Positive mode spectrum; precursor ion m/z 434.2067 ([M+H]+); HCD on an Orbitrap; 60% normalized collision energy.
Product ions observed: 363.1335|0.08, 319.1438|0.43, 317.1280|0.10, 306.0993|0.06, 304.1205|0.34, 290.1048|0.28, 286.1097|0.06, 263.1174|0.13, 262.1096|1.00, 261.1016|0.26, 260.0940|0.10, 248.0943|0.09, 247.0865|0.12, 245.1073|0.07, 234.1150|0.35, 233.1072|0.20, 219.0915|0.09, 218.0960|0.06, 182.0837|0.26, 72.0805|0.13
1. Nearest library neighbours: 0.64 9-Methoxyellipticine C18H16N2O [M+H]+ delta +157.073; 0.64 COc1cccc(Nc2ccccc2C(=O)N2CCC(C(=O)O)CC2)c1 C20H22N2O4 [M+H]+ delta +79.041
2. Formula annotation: C25H27N3O4
3. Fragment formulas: 319.1438 C20H19N2O2+; 304.1205 C19H16N2O2+; 290.1048 C18H14N2O2+; 262.1096 C17H14N2O+; 261.1016 C17H13N2O+; 234.1150 C16H14N2+; 233.1072 C16H13N2+; 182.0837 C12H10N2+
4. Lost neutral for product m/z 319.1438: C5H9NO2
5. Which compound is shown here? Belotecan
6. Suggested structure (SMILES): CCC1(O)C(=O)OCc2c1cc1n(c2=O)Cc2c-1nc1ccccc1c2CCNC(C)C
